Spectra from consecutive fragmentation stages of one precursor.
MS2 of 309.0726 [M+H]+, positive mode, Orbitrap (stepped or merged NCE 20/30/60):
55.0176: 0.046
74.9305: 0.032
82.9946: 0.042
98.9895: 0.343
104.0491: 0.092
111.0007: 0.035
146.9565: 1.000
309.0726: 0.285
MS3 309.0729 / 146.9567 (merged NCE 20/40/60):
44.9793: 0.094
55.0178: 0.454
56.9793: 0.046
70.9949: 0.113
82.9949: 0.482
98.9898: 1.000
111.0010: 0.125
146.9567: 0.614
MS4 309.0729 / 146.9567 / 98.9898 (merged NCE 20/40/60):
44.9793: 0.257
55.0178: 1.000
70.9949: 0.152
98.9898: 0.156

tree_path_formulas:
C14H17N2O2S2+, minus C10H14N2 gives C4H3O2S2+, minus OS gives C4H3OS+
Candidate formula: C14H16N2O2S2
Structure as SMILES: CCCN=C(NS(=O)(=O)c1cccs1)c1ccccc1
Identity: N-[phenyl(propylamino)methylene]-2-thiophenesulfonamide
